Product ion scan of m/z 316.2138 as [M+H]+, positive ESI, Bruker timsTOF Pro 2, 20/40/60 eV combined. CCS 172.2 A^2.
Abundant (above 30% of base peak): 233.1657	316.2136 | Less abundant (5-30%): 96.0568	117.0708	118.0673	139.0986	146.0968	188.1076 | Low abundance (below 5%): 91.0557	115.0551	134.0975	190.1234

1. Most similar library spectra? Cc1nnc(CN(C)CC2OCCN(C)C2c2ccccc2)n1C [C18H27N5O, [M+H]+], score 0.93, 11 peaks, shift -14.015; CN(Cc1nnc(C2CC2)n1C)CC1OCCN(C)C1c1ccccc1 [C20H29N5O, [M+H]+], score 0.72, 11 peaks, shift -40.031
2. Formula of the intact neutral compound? C17H25N5O
3. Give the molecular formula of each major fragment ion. 233.1657 C14H21N2O+; 139.0986 C6H11N4+; 117.0708 C9H9+
4. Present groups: tertiary amine; benzene ring; morpholine
5. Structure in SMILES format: CN(Cc1nncn1C)CC1OCCN(C)C1c1ccccc1
